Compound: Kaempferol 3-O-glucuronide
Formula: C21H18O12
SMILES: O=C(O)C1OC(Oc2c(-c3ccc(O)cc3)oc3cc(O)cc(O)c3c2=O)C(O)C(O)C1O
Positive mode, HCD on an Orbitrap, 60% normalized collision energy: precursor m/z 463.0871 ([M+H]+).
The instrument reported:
    57.0332 31 "C3H5O+"
    71.0123 29 "C3H3O2+"
    73.0279 65 "C3H5O2+"
    85.0279 146 "C4H5O2+"
    95.0123 31 "C5H3O2+"
    113.0228 47 "C5H5O3+"
    121.0279 45
    153.0177 62 "C7H5O4+"
    165.0179 39 "C8H5O4+"
    213.0540 24
    241.0493 22 "C14H9O4+"
    287.0548 1000 "C15H11O6+"
